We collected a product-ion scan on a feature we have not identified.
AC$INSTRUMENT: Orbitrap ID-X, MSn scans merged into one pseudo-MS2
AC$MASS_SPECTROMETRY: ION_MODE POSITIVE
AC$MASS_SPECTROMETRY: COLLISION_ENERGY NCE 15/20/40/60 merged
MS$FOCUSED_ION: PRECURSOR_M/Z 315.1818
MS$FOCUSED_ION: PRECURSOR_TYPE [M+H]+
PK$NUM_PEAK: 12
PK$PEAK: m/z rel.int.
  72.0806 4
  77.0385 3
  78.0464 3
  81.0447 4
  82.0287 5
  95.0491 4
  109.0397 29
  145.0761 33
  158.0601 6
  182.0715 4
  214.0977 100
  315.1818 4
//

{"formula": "C17H22N4O2", "smiles": "COc1ccnc(Nc2ccc(CN(C(C)=O)C(C)C)cc2)n1"}
